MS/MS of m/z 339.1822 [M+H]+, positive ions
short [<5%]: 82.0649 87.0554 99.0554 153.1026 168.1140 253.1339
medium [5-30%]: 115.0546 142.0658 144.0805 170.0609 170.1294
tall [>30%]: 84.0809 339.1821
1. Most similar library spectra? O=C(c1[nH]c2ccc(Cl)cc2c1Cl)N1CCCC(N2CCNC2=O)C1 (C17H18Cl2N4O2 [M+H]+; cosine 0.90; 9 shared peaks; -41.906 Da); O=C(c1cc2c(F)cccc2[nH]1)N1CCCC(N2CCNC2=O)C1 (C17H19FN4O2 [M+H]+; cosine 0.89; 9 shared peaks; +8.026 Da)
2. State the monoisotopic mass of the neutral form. 338.1743
3. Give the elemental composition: C19H22N4O2
4. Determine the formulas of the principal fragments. 170.0609 C11H8NO+, 142.0658 C10H8N+, 84.0809 C5H10N+
5. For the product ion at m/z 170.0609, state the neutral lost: C8H15N3O
6. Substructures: amide; urea; benzene ring; pyridine; piperidine
7. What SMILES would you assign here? O=C(Cc1cnc2ccccc2c1)N1CCCC(N2CCNC2=O)C1
8. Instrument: Bruker timsTOF Pro 2
9. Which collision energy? stepped 20/40/60 eV
10. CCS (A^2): 177.0
